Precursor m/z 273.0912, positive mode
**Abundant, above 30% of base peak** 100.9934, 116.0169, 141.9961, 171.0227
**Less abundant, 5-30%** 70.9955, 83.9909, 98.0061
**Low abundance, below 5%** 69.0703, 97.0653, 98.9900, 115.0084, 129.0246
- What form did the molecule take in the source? [M+H]+
- Formulas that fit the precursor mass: C11H16N2O4S (+3.1 ppm), C10H18ClFO5 (+4.6 ppm), C14H12F4O (+5.5 ppm), C13H17ClO4 (+8.8 ppm); 37 CHNOPSFCl formulas within 10 ppm
- Proposed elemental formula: C11H16N2O4S
- Give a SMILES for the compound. CCCC(CNC(=O)c1cc(OC)ns1)C(=O)O
- Instrument: Bruker timsTOF Pro 2
- Energy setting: 40 eV
